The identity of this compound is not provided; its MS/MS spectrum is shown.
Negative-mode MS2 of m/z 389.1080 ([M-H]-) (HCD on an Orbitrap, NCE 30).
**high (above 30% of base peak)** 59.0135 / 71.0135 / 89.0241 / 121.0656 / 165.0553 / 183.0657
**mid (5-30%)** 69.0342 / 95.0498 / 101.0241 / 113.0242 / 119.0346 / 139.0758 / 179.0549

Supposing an [M-H]- ion, M works out to 389.1080 + 1.0073 = 390.1153 Da.
My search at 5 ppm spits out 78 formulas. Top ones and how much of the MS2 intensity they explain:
C15H17F3N4O5 +0.4 ppm, 100%
C13H22N6O4S2 +2.3 ppm, 100%
C16H22O11 -2.4 ppm, 99%
Coverage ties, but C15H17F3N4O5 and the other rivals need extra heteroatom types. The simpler C16H22O11 is right (-2.4 ppm; RDBE 6).
Main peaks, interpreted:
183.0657 C9H11O4-, loss of C7H10O7
165.0553 C9H9O3-, loss of C7H12O8
121.0656 C8H9O-, loss of C8H12O10
101.0241 C4H5O3-, loss of C12H16O8
89.0241 C3H5O3-, loss of C13H16O8
71.0135 C3H3O2-, loss of C13H18O9
59.0135 C2H3O2-, loss of C14H18O9; acetate or sugar cross-ring ion
Bond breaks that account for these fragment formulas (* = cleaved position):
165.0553 *C1=COC(*)C2C(C)OC(=O)CC12
101.0241 *C(O)C(O)C(*)CO
Formula C16H22O11 - structure C1(OC2OC=C(C(=O)O)C3CC(=O)OC(C)C23)OC(CO)C(O)C(O)C1O.
Compound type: Organooxygen compounds
Family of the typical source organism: Oleaceae
